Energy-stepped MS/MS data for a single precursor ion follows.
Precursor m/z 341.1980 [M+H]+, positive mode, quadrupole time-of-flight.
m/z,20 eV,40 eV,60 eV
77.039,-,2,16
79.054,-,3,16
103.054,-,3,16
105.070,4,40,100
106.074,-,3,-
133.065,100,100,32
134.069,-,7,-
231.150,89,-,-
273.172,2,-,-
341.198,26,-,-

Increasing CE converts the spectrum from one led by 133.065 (C9H9O+) to one led by 105.070 (C8H9+).
- Label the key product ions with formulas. 231.150 C14H19N2O+; 133.065 C9H9O+; 105.070 C8H9+; 103.054 C8H7+; 77.039 C6H5+
- Formula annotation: C19H24N4O2
- Top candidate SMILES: Cc1cccc(C(=O)N2CCN(Cc3noc(C4CC4)n3)CC2)c1C
